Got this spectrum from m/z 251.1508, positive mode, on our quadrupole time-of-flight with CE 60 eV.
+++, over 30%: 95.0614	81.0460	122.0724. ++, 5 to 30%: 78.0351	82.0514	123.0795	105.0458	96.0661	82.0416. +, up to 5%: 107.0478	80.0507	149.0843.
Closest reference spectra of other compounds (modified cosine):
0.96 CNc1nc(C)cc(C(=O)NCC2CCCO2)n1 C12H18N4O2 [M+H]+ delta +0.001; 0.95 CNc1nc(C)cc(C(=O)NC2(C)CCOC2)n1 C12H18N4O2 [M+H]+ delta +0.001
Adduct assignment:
[M+H]+
Exact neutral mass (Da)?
250.1430
Formula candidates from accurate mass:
C12H18N4O2 (+2.2 ppm), C11H23ClN2O2 (-5.1 ppm), C7H19ClN8 (+5.6 ppm); 7 CHNOPSFCl formulas within 10 ppm
Chemical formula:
C12H18N4O2
What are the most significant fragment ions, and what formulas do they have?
122.0724 C6H8N3+; 105.0458 C6H5N2+; 95.0614 C5H7N2+; 80.0507 C5H6N+; 78.0351 C5H4N+
rdbe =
6
Candidate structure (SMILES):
CNc1nc(C)cc(C(=O)NCC2(O)CCC2)n1
Best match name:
N-[(1-hydroxycyclobutyl)methyl]-6-methyl-2-(methylamino)pyrimidine-4-carboxamide
